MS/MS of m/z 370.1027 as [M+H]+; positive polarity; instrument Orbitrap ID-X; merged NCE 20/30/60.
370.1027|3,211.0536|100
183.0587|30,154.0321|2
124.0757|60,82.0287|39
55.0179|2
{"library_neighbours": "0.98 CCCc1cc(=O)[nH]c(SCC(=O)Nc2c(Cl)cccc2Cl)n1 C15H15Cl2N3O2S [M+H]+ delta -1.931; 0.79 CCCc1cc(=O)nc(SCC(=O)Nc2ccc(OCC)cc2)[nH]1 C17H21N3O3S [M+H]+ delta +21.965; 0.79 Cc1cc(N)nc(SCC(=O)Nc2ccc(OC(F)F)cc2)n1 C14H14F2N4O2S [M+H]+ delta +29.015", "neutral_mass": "369.0959", "candidate_formulas": "C16H17F2N3O3S (-1.2 ppm), C10H16F5N3O6 (-1.4 ppm), C11H20F5N3OS2 (-3.7 ppm); 63 CHNOPSFCl formulas within 5 ppm", "formula": "C16H17F2N3O3S", "precursor_ion": "C16H18F2N3O3S+", "name": "MMP-9-IN-1", "smiles": "CCCc1cc(=O)[nH]c(SCC(=O)Nc2ccc(OC(F)F)cc2)n1"}
